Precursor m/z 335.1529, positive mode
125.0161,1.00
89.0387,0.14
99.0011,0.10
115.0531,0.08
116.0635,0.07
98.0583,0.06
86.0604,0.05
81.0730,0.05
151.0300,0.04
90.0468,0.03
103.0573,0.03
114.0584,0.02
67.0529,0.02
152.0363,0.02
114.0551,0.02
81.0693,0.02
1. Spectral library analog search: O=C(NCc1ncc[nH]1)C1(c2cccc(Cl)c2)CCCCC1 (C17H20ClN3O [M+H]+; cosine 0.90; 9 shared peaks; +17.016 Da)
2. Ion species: [M+H]+
3. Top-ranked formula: C18H23ClN2O2
4. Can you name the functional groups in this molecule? amide, lactam, benzene ring, aryl chloride
5. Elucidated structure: c1ccc(Cl)cc1C1CCCC(NC(=O)C2CCC(=O)NC2)C1
6. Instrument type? Bruker timsTOF Pro 2
7. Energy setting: 60 eV
8. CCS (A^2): 188.0
